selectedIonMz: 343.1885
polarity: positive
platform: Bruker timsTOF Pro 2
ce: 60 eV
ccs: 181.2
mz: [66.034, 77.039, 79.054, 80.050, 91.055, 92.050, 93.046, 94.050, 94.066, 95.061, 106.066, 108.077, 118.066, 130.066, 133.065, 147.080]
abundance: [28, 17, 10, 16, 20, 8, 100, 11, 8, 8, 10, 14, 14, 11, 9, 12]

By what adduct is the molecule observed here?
[M+H]+
Which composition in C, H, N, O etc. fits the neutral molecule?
C17H22N6O2
Give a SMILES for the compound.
COCc1n[nH]c(C2CN(C(=O)c3cc(C)ncn3)CC2C2CC2)n1
